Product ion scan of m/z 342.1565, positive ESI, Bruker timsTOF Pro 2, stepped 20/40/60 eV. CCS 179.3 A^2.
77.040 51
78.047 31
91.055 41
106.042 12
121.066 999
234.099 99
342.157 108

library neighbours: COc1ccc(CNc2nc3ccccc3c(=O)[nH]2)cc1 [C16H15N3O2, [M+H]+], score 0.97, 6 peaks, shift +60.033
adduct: [M+H]+
candidate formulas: C17H19N5O3 (+1.3 ppm), C14H25F2NO4S (+5.8 ppm), C17H19F4N3 (-6.7 ppm), C12H25FN3O5P (-6.9 ppm); 44 CHNOPSFCl formulas within 10 ppm
formula: C17H19N5O3
fragments: 234.099 C10H12N5O2+, 121.066 C8H9O+, 91.055 C7H7+, 78.047 C6H6+, 77.040 C6H5+
rdbe: 11
smiles: C=CCn1c(NCc2ccc(OC)cc2)nc2c1c(=O)[nH]c(=O)n2C
name: 8-{[(4-methoxyphenyl)methyl]amino}-3-methyl-7-(prop-2-en-1-yl)-2,3,6,7-tetrahydro-1H-purine-2,6-dione
